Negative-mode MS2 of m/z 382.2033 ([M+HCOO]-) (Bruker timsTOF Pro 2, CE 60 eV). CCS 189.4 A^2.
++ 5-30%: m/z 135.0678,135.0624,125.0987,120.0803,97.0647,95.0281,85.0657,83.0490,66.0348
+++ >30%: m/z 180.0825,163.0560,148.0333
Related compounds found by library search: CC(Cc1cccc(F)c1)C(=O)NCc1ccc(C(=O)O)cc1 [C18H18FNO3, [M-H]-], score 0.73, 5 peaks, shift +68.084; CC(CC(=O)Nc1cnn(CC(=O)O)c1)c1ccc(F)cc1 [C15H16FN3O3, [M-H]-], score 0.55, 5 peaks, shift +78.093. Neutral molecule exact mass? 337.2053. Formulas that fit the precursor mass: C19H28FNO3 (-0.7 ppm), C12H28FN7OS (-2.7 ppm), C12H25F2N7O2 (+3.9 ppm), C15H24FN7O (+7.3 ppm), C15H32FN3S2 (+8.7 ppm); 23 CHNOPSFCl formulas within 10 ppm. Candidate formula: C19H28FNO3. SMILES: CC(CC(=O)NCC(C)(C)C1(O)CCOCC1)c1ccc(F)cc1.
